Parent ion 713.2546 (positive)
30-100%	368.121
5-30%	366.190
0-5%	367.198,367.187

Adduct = [2M+Na]+
Neutral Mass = 345.1325
Formula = C17H19N3O5
Fragments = 368.121 C17H19N3NaO5+
Instrument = Bruker timsTOF Pro 2
Collision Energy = 60 eV
Ccs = 261.0
